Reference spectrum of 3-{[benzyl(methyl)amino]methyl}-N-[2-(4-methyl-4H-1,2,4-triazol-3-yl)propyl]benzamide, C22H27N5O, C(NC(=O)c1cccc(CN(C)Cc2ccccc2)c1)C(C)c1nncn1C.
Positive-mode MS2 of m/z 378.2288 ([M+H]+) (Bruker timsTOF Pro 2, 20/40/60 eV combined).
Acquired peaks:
90.047:3[C7H6+] 91.055:48[C7H7+] 118.041:5 119.050:47[C8H7O+] 124.087:16[C6H10N3+] 146.061:10[C9H8NO+] 148.076:2[C9H10NO+] 214.135:4 228.114:12[C13H14N3O+] 257.140:17[C14H17N4O+] 378.229:100[C22H28N5O+]
CCS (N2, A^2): 185.3
